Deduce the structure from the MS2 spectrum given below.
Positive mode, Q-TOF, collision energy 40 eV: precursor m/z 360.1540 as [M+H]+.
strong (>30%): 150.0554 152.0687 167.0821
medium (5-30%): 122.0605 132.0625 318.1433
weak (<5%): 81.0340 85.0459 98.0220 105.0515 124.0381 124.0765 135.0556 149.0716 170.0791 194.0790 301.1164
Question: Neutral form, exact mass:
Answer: 359.1457
Question: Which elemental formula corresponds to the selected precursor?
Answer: C16H21F3N3O3+
Question: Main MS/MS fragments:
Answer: 167.0821 C8H11N2O2+, 152.0687 C6H9F3N+, 150.0554 C8H8NO2+
Question: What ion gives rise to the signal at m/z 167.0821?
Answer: C8H11N2O2+
Question: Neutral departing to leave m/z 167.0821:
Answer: C8H10F3NO
Question: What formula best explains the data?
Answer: C16H20F3N3O3
Question: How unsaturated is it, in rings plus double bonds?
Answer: 7
Question: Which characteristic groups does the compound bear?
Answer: amide, methoxy, pyridine, piperidine, trifluoromethyl
Question: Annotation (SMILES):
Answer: N1(C(C)=O)CC(NC(=O)c2cc(C)nc(OC)c2)CCC1C(F)(F)F
